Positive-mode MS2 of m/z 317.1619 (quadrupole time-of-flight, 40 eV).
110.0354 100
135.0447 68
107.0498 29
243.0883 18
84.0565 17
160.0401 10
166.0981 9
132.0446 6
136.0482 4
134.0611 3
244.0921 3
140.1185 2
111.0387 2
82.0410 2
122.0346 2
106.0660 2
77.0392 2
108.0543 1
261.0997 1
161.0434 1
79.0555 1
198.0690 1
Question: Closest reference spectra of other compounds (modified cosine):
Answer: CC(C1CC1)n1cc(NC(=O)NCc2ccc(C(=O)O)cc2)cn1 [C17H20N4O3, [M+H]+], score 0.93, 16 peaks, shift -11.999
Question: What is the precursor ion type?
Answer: [M+H]+
Question: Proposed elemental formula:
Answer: C16H20N4O3
Question: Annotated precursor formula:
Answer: C16H21N4O3+
Question: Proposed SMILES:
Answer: CC(C)Cn1cc(NC(=O)NCc2ccc(C(=O)O)cc2)cn1
Question: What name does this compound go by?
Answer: 4-[({[1-(2-methylpropyl)-1H-pyrazol-4-yl]carbamoyl}amino)methyl]benzoic acid
